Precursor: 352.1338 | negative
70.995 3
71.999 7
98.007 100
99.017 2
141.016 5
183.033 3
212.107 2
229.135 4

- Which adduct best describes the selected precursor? [M+HCOO]-
- Candidate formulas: C9H20F3N3O5 (+0.3 ppm), C15H21N3O2S (+0.5 ppm), C10H16F3N7O (-4.1 ppm), C20H18FNO (-5.4 ppm), C8H18FN9OS (+5.5 ppm); 31 CHNOPSFCl formulas within 10 ppm
- Formula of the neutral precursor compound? C15H21N3O2S
- Functional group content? amide, thiazole
- Molecular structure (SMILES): Cc1nc(CNC(=O)CC2CC3CCC2C3)sc1C(N)=O
- Which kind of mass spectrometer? Bruker timsTOF Pro 2
- Which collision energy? 60 eV
- Collision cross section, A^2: 183.9
